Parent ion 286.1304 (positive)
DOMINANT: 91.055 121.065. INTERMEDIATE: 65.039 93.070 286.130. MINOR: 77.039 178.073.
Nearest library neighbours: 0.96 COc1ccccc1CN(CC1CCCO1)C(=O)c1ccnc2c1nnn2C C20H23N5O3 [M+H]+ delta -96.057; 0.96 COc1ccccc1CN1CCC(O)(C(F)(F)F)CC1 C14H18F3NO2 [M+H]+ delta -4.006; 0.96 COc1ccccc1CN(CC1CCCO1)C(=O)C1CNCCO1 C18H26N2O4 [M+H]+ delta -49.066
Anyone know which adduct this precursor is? [M+H]+
Possible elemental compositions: C8H21Cl2N7 (-1.5 ppm), C14H15N5O2 (+1.9 ppm), C11H19ClF3N3 (+4.1 ppm), C10H21ClFN3O3 (-8.5 ppm), C11H19N5O2S (-9.9 ppm); 21 CHNOPSFCl formulas within 10 ppm
What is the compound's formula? C14H15N5O2
Calculated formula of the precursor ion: C14H16N5O2+
Fragmentation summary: 121.065 C8H9O+; 93.070 C7H9+; 91.055 C7H7+
Which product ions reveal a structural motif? 91.055 = benzyl/tropylium
Assigned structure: COc1ccccc1CN(C)c1nc(=O)c2cn[nH]c2[nH]1
Instrument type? Bruker timsTOF Pro 2
Collision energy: 20/40/60 eV combined
Collision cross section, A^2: 162.8
